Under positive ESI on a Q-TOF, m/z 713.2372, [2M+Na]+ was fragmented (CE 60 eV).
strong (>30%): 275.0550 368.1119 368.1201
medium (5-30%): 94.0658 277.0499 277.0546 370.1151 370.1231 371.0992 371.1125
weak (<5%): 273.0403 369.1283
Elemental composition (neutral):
C18H20ClN3O2
Which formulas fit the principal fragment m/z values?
94.0658 C6H8N+
Structure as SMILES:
CN(Cc1cccn1C)C(=O)c1cc(N2CCCC2=O)ccc1Cl
